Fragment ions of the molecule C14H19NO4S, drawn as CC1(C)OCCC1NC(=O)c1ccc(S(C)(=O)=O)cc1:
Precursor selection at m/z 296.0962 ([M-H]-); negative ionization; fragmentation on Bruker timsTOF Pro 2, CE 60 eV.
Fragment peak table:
strong (>30%): 76.032 78.986 139.993
medium (5-30%): 63.963 155.017
weak (<5%): 92.026
